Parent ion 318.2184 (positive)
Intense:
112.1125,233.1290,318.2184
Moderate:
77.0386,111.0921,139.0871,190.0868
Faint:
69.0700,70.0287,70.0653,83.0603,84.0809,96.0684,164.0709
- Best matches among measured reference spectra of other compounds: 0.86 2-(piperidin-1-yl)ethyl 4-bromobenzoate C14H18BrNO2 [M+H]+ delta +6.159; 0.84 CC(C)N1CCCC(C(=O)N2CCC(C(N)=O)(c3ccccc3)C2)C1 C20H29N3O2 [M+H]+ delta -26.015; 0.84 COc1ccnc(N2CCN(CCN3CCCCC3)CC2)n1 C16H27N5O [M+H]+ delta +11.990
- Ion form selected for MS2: [M+H]+
- Formula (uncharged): C18H27N3O2
- Main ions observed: 233.1290 C13H17N2O2+, 190.0868 C11H12NO2+, 139.0871 C7H11N2O+, 112.1125 C7H14N+, 111.0921 C6H11N2+
- What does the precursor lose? C5H11N (piperidine) to 233.1290
- Annotated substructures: tertiary amine; carbamate; benzene ring; piperidine; piperazine
- Compound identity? phenyl 4-[2-(piperidin-1-yl)ethyl]piperazine-1-carboxylate
- Compound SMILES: O=C(Oc1ccccc1)N1CCN(CCN2CCCCC2)CC1
- Which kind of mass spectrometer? Bruker timsTOF Pro 2
- Which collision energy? stepped 20/40/60 eV
- Collision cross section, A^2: 168.2
